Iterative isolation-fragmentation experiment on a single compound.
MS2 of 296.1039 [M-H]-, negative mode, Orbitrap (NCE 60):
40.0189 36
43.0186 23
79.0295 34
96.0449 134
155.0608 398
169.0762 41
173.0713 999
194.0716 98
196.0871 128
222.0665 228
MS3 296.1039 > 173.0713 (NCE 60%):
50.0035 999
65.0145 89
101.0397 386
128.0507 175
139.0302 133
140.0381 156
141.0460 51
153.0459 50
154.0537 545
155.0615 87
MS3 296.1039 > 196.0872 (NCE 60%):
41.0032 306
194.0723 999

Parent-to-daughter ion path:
C16H14N3O3- -(C4H4O3)-> C12H10N3-
Suggest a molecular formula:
C16H15N3O3
Structure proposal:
O=C(O)C1CCCN1C(=O)c1ccc(-c2cncnc2)cc1
